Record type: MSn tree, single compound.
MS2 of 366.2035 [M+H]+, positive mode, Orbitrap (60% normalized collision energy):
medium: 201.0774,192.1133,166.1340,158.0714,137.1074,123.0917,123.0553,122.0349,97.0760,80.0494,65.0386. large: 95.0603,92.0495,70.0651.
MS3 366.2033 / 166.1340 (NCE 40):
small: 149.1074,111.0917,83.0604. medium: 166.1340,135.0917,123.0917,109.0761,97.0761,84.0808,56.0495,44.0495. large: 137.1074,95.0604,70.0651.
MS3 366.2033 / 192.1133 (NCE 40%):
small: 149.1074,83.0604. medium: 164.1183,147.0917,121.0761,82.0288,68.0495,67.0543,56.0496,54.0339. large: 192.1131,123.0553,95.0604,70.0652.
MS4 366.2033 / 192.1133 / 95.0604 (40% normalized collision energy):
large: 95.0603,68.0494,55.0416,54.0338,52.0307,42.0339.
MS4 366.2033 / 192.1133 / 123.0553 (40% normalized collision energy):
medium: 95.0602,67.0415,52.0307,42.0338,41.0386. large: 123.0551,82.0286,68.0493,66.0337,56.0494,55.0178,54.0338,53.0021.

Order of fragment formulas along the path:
C19H24N7O+, minus C10H8N4O gives C9H16N3+
C19H24N7O+, minus C9H10N4 gives C10H14N3O+, minus C5H7NO gives C5H7N2+
C19H24N7O+, minus C9H10N4 gives C10H14N3O+, minus C4H7N gives C6H7N2O+
Formula: C19H23N7O
Smiles: Cn1nccc1C1CCCN(C(=O)Nc2ccn(Cc3ccncc3)n2)C1
